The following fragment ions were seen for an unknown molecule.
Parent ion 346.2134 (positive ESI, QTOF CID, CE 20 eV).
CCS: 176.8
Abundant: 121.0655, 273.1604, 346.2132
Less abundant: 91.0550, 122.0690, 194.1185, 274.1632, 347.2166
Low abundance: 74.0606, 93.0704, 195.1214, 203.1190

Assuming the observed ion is [M+H]+, M is 346.2134 - 1.0073 = 345.2061 Da.
Filtering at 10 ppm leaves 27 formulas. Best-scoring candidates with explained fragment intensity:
C19H27N3O3 +2.6 ppm, 89%
C13H28N7O2P +5.5 ppm, 89%
C12H24FN9O2 +7.0 ppm, 89%
Result: C19H27N3O3 (+2.6 ppm, RDBE 8). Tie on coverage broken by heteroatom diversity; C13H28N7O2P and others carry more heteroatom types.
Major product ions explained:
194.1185 C11H16NO2+, loss of C8H12N2O
121.0655 C8H9O+, loss of C11H19N3O2
91.0550 C7H7+, loss of C12H21N3O3; benzyl/tropylium
Here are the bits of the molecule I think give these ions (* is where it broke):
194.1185 *CN(CCO)Cc1ccccc1OC
121.0655 *Cc1ccccc1OC
91.0550 *Cc1ccccc1*
Taken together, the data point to COc1ccccc1CN(CCO)CC1CCOC1c1ccnn1C (C19H27N3O3).
